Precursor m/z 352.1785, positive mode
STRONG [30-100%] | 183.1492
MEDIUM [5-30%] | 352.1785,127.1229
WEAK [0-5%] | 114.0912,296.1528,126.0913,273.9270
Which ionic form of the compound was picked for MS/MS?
[M+H]+
Molecule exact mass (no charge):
351.1714
Candidate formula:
C18H26ClN3O2
Assigned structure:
CCC(=O)N1CCCN(C(C)C(=O)Nc2cccc(Cl)c2C)CC1
Instrument:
Orbitrap ID-X
CE:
NCE 20
